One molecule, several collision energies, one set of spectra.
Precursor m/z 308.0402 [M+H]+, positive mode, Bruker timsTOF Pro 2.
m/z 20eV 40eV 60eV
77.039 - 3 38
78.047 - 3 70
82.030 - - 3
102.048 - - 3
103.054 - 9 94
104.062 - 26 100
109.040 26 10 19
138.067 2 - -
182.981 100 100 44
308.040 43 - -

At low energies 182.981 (C8H8Br+) dominates the spectrum; 104.062 (C8H8+) does so at high energies.
1. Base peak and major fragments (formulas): 182.981 C8H8Br+, 109.040 C5H5N2O+, 104.062 C8H8+, 103.054 C8H7+, 77.039 C6H5+
2. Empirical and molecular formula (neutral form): C13H14BrN3O
3. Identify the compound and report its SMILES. Cc1cccc(CNC(=O)c2cnn(C)c2)c1Br
